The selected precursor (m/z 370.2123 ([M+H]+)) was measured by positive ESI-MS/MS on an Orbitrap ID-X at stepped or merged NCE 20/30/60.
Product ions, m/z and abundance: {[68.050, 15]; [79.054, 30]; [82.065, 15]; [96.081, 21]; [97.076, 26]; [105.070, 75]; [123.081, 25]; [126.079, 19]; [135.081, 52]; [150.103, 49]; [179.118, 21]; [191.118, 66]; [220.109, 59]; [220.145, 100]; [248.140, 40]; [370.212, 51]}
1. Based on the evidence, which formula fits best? C21H27N3O3
2. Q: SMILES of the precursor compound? Cc1ccc(C)c(OCC(=O)N2CCC3CCC32c2nnc(C(C)C)o2)c1
